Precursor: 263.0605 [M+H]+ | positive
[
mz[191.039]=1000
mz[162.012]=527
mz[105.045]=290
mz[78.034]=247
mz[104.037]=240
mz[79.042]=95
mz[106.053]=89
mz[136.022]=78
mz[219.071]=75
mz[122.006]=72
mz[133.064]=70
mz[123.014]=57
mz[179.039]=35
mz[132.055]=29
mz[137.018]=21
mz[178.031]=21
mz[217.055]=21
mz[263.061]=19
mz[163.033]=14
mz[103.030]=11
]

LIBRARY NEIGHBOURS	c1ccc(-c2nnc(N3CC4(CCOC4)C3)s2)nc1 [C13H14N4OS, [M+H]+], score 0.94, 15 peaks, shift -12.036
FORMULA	C11H10N4O2S
SMILES	O=C(O)C1CN(c2nnc(-c3ccccn3)s2)C1
NAME	1-[5-(pyridin-2-yl)-1,3,4-thiadiazol-2-yl]azetidine-3-carboxylic acid
INSTRUMENT	Bruker timsTOF Pro 2
COLLISION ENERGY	40 eV
CCS	156.7
